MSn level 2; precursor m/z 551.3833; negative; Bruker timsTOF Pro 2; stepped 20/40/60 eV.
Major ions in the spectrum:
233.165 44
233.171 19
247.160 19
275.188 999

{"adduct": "[2M-H]-", "neutral_mass": "276.1950", "formula": "C15H24N4O", "fragments": "275.188 C15H23N4O-", "groups": "tertiary amine; pyrrolidine; pyrimidine", "smiles": "Nc1nc(O)cc(C2CCN(CCCC3CCC3)C2)n1", "name": "2-amino-6-[1-(3-cyclobutylpropyl)pyrrolidin-3-yl]pyrimidin-4-ol"}
